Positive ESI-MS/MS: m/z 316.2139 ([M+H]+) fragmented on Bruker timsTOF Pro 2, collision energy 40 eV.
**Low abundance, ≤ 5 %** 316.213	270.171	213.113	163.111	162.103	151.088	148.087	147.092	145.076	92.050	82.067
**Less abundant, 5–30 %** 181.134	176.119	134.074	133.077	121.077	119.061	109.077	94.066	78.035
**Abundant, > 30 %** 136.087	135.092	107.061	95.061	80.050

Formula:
C17H25N5O
Proposed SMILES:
CCOCC1CN(Cc2ccnc(N)c2)CC1c1cnn(C)c1
Exam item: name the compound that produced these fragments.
4-{[(3S,4R)-3-(ethoxymethyl)-4-(1-methyl-1H-pyrazol-4-yl)pyrrolidin-1-yl]methyl}pyridin-2-amine
